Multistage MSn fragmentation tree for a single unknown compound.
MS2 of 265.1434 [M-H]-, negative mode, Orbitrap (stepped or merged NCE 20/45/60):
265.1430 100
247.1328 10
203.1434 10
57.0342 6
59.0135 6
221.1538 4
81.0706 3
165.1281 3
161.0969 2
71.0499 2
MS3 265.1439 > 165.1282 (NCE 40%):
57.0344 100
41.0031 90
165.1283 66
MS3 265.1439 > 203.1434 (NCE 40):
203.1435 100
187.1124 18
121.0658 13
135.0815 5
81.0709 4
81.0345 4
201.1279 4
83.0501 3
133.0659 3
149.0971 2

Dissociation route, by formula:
C15H21O4- -(C4H4O3)-> C11H17O-
C15H21O4- -(CH2O3)-> C14H19O-
formula: C15H22O4
class: Alcohols and polyols
name: Cyperanic acid
smiles: C=C(C(=O)O)C1CCC2(C)CCC(O)C2(C(C)=O)C1
main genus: Dittrichia
